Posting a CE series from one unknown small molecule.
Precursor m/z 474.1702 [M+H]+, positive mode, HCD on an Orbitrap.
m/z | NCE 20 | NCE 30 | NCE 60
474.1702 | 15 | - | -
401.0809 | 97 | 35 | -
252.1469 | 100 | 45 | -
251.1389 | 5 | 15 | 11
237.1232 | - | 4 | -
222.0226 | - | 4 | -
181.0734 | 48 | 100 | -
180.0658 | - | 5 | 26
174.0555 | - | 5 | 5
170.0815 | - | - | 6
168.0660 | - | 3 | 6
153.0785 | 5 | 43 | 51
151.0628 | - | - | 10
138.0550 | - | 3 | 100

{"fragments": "401.0809 C19H17N2O6S+; 252.1469 C13H20N2O3+; 251.1389 C13H19N2O3+; 181.0734 C9H11NO3+; 180.0658 C9H10NO3+; 153.0785 C8H11NO2+", "formula": "C23H27N3O6S", "name": "N,N-diethyl-3,4-dimethoxy-5-{[(4-methyl-2-oxo-1,2-dihydroquinolin-6-yl)sulfonyl]amino}benzamide", "smiles": "CCN(CC)C(=O)c1cc(NS(=O)(=O)c2ccc3[nH]c(=O)cc(C)c3c2)c(OC)c(OC)c1"}
